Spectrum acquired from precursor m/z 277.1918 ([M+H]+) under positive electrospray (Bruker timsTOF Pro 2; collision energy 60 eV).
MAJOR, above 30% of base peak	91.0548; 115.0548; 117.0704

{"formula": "C16H24N2O2", "fragments": "117.0704 C9H9+, 115.0548 C9H7+, 91.0548 C7H7+", "rdbe": "6", "smiles": "NCC1CN(Cc2cccc3c2CCOC3)CCCO1"}
